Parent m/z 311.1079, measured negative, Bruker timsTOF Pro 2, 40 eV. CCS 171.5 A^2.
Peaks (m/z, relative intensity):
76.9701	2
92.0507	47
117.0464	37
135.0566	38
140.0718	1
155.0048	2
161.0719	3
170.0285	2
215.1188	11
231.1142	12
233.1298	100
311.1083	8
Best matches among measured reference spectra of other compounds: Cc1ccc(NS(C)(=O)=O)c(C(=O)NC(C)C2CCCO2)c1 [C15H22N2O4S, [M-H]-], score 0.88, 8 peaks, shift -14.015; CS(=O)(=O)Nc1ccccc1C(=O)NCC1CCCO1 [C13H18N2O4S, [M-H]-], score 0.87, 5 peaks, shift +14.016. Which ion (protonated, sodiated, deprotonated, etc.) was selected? [M-H]-. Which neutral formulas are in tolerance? C14H20N2O4S (+2.6 ppm), C19H17FO3 (-3.2 ppm), C13H25ClO4S (-3.3 ppm), C12H22FO6P (+4.4 ppm), C7H12F4N10 (-9.9 ppm); 50 CHNOPSFCl formulas within 10 ppm. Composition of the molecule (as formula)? C14H20N2O4S. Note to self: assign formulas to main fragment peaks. 233.1298 C13H17N2O2-, 231.1142 C13H15N2O2-, 135.0566 C7H7N2O-, 117.0464 C7H5N2-, 92.0507 C6H6N-. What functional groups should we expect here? amide; alcohol; aniline nitrogen; sulfonamide; benzene ring. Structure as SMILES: O=C(NC1CCC(O)CC1)c1ccccc1NS(C)(=O)=O.
